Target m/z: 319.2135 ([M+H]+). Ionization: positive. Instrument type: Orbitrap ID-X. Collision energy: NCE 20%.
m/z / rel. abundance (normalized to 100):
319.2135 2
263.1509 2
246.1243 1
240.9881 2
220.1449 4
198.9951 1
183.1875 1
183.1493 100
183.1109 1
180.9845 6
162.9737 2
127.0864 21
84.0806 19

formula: C17H26N4O2
smiles: CC(C)(C)NC(=O)N1CCC(COc2ccc(C3CC3)nn2)C1
name: N-tert-butyl-3-{[(6-cyclopropylpyridazin-3-yl)oxy]methyl}pyrrolidine-1-carboxamide
